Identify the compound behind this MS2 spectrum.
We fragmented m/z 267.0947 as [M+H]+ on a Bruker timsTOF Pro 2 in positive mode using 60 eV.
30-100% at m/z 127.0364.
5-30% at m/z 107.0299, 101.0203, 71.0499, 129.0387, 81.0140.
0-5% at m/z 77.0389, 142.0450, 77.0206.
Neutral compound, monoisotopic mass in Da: 266.0867
Formula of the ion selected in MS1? C13H13F2N2O2+
Identify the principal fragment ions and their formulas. 127.0364 C7H5F2+, 77.0389 C6H5+, 71.0499 C4H7O+
What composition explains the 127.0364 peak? C7H5F2+
If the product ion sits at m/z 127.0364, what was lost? C6H8N2O2
Is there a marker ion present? 77.0389 = phenyl
Elemental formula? C13H12F2N2O2
Compute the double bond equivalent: 8
Anyone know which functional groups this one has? benzene ring; aryl fluoride
Enter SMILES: Fc1cccc(F)c1Cc1noc(C2CCCO2)n1
